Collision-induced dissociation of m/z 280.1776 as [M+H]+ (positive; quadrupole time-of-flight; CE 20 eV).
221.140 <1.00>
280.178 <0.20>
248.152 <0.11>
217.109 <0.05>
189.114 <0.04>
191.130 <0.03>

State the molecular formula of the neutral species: C13H21N5O2. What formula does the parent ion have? C13H22N5O2+. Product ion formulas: 248.152 C12H18N5O+, 221.140 C11H17N4O+, 217.109 C11H13N4O+. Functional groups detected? amide, methoxy, tertiary amine, pyrrolidine, pyrimidine. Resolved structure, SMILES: CNC(=O)C1(COC)CCCN1Cc1nccc(N)n1. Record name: 1-[(4-aminopyrimidin-2-yl)methyl]-2-(methoxymethyl)-N-methylpyrrolidine-2-carboxamide.
